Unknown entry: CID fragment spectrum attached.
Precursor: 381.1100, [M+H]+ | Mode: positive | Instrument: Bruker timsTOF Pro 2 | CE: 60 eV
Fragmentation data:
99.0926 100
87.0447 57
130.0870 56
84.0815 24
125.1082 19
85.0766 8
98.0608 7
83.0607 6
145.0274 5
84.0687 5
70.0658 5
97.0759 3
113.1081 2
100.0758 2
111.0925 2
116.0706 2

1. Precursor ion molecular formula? C15H20F3N2O4S+
2. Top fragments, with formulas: 130.0870 C6H12NO2+, 125.1082 C7H13N2+, 99.0926 C5H11N2+, 98.0608 C5H8NO+, 87.0447 C4H7O2+, 85.0766 C4H9N2+, 84.0815 C5H10N+, 83.0607 C4H7N2+
3. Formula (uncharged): C15H19F3N2O4S
4. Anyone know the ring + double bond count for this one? 6
5. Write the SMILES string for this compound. O=C(O)CCCN1CCN(S(=O)(=O)c2cccc(C(F)(F)F)c2)CC1
